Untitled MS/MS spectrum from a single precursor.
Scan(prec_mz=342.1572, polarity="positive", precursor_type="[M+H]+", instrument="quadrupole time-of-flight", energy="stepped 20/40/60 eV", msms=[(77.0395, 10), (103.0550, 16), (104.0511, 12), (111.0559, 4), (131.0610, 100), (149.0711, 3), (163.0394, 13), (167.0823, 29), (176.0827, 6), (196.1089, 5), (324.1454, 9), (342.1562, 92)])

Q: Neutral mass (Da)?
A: 341.1488
Q: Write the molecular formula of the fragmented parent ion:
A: C17H20N5O3+
Q: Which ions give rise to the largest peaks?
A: 324.1454 C17H18N5O2+; 196.1089 C9H14N3O2+; 176.0827 C9H10N3O+; 167.0823 C8H11N2O2+; 149.0711 C8H9N2O+; 131.0610 C8H7N2+; 111.0559 C5H7N2O+; 77.0395 C6H5+
Q: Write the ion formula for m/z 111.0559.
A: C5H7N2O+
Q: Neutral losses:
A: H2O (water) to 324.1454
Q: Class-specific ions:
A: 77.0395 = phenyl
Q: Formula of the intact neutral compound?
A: C17H19N5O3
Q: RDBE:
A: 11
Q: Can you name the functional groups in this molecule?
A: amide; benzene ring; pyrazole
Q: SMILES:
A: c1ccc2cnn(CC(=O)NC3COCC3Oc3cnn(C)c3)c2c1
Q: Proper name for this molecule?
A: 2-(1H-indazol-1-yl)-N-[(3S,4S)-4-[(1-methyl-1H-pyrazol-4-yl)oxy]oxolan-3-yl]acetamide
